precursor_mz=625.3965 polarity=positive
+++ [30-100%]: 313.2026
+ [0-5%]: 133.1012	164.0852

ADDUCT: [2M+H]+
FORMULA: C18H24N4O
FRAGMENTS: 313.2026 C18H25N4O+
SMILES: CCc1ccc(CCNC(=O)C2CCCc3nnn(C)c32)cc1
NAME: N-[2-(4-ethylphenyl)ethyl]-1-methyl-4,5,6,7-tetrahydro-1H-1,2,3-benzotriazole-7-carboxamide
INSTRUMENT: Bruker timsTOF Pro 2
COLLISION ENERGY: 40 eV
CCS: 264.8
